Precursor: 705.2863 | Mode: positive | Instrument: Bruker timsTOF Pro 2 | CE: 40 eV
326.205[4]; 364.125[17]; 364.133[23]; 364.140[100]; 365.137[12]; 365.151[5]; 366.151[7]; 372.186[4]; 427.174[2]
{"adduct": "[2M+Na]+", "neutral_mass": "341.1488", "formula": "C17H19N5O3", "precursor_ion": "C34H38N10NaO6+"}
